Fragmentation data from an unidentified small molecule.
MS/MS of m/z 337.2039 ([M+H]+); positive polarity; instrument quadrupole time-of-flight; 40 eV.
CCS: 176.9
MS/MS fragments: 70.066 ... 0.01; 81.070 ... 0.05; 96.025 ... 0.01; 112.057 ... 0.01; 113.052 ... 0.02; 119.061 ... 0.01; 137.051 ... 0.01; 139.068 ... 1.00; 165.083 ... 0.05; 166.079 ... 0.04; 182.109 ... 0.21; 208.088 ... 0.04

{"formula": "C17H25FN4O2", "smiles": "COC1CCC(NC(=O)N2CCN(c3ncccc3F)CC2)CC1", "name": "4-(3-fluoropyridin-2-yl)-N-(4-methoxycyclohexyl)piperazine-1-carboxamide"}
